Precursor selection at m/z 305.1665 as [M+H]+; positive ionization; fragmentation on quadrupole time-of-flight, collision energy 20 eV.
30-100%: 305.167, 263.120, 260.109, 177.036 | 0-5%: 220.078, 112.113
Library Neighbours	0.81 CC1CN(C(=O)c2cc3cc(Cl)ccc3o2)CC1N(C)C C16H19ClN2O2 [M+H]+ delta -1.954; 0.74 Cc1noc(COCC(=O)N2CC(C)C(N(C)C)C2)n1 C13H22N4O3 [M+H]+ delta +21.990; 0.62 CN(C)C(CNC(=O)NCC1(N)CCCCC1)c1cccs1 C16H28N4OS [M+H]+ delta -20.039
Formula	C17H21FN2O2
Fragments	263.120 C14H16FN2O2+; 260.109 C15H15FNO2+; 177.036 C10H6FO2+
Name	1-(7-fluoro-3-methyl-1-benzofuran-2-carbonyl)-N,N,4-trimethylpyrrolidin-3-amine
Smiles	Cc1c(C(=O)N2CC(C)C(N(C)C)C2)oc2c(F)cccc12
